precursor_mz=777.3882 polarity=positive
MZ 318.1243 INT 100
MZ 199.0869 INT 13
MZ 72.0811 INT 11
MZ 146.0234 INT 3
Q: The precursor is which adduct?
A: [2M+H]+
Q: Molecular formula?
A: C23H24N4O2
Q: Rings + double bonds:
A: 14
Q: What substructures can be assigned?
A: amide; benzene ring; pyrrolidine; pyrazole
Q: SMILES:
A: c1(C(=O)N2CCCC2)ccccc1NC(=O)c1ccc(-n2nc(C)cc2C)cc1
Q: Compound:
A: 4-(3,5-dimethyl-1H-pyrazol-1-yl)-N-[2-(pyrrolidine-1-carbonyl)phenyl]benzamide
Q: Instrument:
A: Bruker timsTOF Pro 2
Q: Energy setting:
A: 60 eV
Q: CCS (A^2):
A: 276.5
